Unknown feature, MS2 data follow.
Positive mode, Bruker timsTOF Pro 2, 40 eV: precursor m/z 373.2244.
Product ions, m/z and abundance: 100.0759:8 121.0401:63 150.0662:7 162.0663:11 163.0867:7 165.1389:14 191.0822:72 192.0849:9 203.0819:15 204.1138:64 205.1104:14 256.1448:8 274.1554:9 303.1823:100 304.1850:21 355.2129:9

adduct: [M+H]+
neutral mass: 372.2161
precursor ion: C20H29N4O3+
fragments: 303.1823 C16H23N4O2+; 204.1138 C11H14N3O+; 191.0822 C10H11N2O2+
formula: C20H28N4O3
rdbe: 9
groups: amide, lactam, pyridine, piperidine
smiles: CC(C)C(=O)Nc1cc(C(=O)N2CCC(N3CCCCC3=O)CC2)ccn1
name: 2-methyl-N-(4-{2-oxo-[1,4'-bipiperidine]-1'-carbonyl}pyridin-2-yl)propanamide
